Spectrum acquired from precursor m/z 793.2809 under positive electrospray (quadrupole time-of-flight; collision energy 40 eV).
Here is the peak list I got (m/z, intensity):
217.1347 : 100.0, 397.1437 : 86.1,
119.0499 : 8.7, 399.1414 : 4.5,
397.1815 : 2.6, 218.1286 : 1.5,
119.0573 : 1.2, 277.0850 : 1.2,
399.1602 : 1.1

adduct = [2M+H]+
formula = C21H21ClN4O2
groups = amide; tertiary amine; benzene ring; piperazine; aryl chloride
smiles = Cc1ccc(C(=O)N2CCN(Cc3nnc(-c4ccccc4Cl)o3)CC2)cc1
name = 1-{[5-(2-chlorophenyl)-1,3,4-oxadiazol-2-yl]methyl}-4-(4-methylbenzoyl)piperazine
